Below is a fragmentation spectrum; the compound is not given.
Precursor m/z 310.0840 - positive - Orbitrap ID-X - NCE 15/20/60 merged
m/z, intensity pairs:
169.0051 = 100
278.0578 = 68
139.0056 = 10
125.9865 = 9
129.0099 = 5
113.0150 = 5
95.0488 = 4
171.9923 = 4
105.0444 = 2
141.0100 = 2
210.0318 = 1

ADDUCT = [M+H]+
NEUTRAL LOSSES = CH4O (methanol) to 278.0578
FORMULA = C15H16ClNO4
RDBE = 8
GROUPS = amide, methoxy, benzene ring, furan, aryl chloride
SMILES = COc1ccc(Cl)cc1C(=O)NCC(OC)c1ccco1
